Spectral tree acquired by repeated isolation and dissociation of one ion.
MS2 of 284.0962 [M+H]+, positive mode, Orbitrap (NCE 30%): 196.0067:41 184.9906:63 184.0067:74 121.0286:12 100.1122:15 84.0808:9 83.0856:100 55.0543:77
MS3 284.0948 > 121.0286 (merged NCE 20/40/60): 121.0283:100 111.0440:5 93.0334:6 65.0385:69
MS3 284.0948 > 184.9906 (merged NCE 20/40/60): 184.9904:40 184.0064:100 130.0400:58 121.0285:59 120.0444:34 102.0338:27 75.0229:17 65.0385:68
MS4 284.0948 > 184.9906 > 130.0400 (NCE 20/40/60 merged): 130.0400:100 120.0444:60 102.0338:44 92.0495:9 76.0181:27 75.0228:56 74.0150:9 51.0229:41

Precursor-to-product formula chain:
C13H18NO4S+ -(C6H13NO2S)-> C7H5O2+
C13H18NO4S+ -(C6H13N)-> C7H5O4S+
Formula: C13H17NO4S
Smiles: CC1CCCCN1S(=O)(=O)c1ccccc1C(=O)O
